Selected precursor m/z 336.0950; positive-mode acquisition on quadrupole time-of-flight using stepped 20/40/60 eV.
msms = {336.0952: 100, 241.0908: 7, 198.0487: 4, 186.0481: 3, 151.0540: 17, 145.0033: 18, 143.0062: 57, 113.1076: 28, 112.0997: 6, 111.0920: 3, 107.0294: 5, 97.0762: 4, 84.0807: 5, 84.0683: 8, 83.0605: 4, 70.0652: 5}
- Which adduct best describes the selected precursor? [M+H]+
- Exact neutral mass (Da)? 335.0871
- What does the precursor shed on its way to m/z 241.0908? CH5NO2S
- What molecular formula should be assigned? C13H19ClFN3O2S
- Please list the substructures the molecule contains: tertiary amine, sulfonamide, benzene ring, piperazine, aryl fluoride, aryl chloride
- Chemical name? 2-{4-[(2-chloro-5-fluorophenyl)methyl]piperazin-1-yl}ethane-1-sulfonamide
- Structure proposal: NS(=O)(=O)CCN1CCN(Cc2cc(F)ccc2Cl)CC1
